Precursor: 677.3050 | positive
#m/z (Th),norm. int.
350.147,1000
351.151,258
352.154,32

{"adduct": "[2M+Na]+", "formula": "C18H21N3O3", "fragments": "350.147 C18H21N3NaO3+", "rdbe": "10", "instrument": "Bruker timsTOF Pro 2", "collision_energy": "40 eV", "ccs": "280.0"}
